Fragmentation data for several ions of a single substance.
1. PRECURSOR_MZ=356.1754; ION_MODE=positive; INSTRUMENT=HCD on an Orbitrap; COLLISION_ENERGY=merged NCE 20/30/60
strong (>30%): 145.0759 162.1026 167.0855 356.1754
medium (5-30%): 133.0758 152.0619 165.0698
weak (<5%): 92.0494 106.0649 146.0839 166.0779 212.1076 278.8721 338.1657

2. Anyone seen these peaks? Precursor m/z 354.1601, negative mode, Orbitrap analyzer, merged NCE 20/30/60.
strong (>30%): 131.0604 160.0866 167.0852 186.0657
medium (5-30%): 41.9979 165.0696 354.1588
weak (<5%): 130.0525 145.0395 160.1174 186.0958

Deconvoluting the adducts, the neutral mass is 355.1681 from 356.1754 as [M+H]+, 355.1674 from 354.1601 as [M-H]-.
{"formula": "C23H21N3O", "fragments": "from the [M-H]- precursor, 186.0657 C10H8N3O-, 167.0852 C13H11-, 160.0866 C9H10N3-, 131.0604 C8H7N2-, 41.9979 CNO-", "smiles": "O=C(NCCc1nc2ccccc2[nH]1)C(c1ccccc1)c1ccccc1"}
